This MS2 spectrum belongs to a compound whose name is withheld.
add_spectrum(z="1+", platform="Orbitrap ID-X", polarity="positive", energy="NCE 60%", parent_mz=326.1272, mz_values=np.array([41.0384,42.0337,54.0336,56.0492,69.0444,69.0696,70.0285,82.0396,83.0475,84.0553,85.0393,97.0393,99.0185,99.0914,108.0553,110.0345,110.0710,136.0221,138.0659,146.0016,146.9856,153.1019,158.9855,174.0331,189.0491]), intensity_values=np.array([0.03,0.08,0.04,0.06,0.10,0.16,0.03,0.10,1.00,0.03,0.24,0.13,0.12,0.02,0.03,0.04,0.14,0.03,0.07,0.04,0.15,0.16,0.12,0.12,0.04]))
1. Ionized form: [M+H]+
2. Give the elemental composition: C13H19N5O3S
3. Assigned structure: CCn1nccc1NS(=O)(=O)c1cnn2c1OCC(C)(C)C2
4. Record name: N-(1-ethyl-1H-pyrazol-5-yl)-6,6-dimethyl-5H,6H,7H-pyrazolo[3,2-b][1,3]oxazine-3-sulfonamide
